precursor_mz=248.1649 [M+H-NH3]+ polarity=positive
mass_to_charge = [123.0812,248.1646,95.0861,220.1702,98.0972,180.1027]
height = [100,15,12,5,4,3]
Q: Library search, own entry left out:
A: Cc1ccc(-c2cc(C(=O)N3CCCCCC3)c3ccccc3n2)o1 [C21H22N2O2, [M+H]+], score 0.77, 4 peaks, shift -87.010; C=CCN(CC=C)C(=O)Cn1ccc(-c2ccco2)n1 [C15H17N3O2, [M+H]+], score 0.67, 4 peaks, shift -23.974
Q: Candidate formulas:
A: C15H24N2O2 (+1.5 ppm), C10H25ClN6 (+4.7 ppm), C13H29O3P (-4.8 ppm), C8H21FN8O (+7.3 ppm); 7 CHNOPSFCl formulas within 10 ppm
Q: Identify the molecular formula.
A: C15H24N2O2
Q: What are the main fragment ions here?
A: 220.1702 C14H22NO+, 123.0812 C8H11O+, 95.0861 C7H11+
Q: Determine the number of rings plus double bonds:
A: 5
Q: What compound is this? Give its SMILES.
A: C1CCCC1N(CC(N)=O)C(=O)C1=CCCCCC1
Q: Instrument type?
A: Bruker timsTOF Pro 2
Q: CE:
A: 20 eV
Q: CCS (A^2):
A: 159.1
